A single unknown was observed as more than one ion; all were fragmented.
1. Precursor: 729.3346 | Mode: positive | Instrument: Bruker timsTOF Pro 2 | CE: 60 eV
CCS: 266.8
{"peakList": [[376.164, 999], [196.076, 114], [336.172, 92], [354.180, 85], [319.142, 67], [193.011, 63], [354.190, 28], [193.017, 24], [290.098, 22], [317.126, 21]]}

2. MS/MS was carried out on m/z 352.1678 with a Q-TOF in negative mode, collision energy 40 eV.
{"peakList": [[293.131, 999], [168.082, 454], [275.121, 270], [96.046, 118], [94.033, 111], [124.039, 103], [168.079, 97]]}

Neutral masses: 353.1727 from 729.3346 as [2M+Na]+, 353.1751 from 352.1678 as [M-H]-.
FORMULA	C20H23N3O3
FRAGMENTS	from the [2M+Na]+ precursor, 376.164 C20H23N3NaO3+, 319.142 C18H20N2NaO2+, 196.076 C13H10NO+
SMILES	Cc1ccc(-c2cncc(C(=O)N3CCCC(O)(CC(N)=O)C3)c2)cc1
NAME	2-{3-hydroxy-1-[5-(4-methylphenyl)pyridine-3-carbonyl]piperidin-3-yl}acetamide
